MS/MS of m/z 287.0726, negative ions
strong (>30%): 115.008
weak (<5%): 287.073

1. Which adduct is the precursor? [M-H]-
2. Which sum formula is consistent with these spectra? C12H12N6OS
3. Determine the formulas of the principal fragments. 115.008 C2H3N4S-
4. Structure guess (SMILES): Cn1nnnc1SCCC(=O)Nc1ccccc1C#N
5. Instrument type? Bruker timsTOF Pro 2
6. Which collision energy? stepped 20/40/60 eV
7. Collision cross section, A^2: 167.1
